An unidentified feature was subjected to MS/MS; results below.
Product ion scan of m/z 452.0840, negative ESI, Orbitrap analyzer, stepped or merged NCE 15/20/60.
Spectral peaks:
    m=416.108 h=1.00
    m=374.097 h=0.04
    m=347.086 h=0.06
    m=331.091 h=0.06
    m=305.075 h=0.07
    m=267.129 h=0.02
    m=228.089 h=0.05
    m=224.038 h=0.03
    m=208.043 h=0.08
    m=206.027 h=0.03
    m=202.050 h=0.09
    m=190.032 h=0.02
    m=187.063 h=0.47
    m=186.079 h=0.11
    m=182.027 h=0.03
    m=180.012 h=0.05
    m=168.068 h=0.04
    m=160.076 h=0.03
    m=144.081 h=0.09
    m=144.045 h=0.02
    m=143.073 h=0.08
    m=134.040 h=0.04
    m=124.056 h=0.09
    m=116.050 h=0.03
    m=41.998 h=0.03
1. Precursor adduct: [M+Cl]-
2. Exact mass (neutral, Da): 417.1159
3. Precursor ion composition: C20H20ClFN3O4S-
4. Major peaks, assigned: 208.043 C10H10NO2S-; 144.081 C10H10N-; 143.073 C10H9N-; 124.056 C7H7FN-; 41.998 CNO-
5. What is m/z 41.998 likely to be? CNO-
6. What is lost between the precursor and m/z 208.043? C10H10ClFN2O2
7. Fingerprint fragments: 41.998 = cyanate
8. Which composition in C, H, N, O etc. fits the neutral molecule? C20H20FN3O4S
9. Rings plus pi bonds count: 12
10. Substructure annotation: amide; aniline nitrogen; sulfonamide; benzene ring; aryl fluoride
11. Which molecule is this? N-(4-{3-[(4-FLUORO-2-METHYLPHENYL)SULFAMOYL]-4-METHYLPHENYL}-3-METHYL-1,2-OXAZOL-5-YL)ACETAMIDE
12. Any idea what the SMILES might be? CC(=O)Nc1onc(C)c1-c1ccc(C)c(S(=O)(=O)Nc2ccc(F)cc2C)c1
